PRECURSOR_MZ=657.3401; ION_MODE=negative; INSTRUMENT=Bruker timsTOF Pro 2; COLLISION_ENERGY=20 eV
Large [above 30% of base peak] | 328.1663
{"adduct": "[2M-H]-", "formula": "C18H23N3O3", "fragments": "328.1663 C18H22N3O3-"}
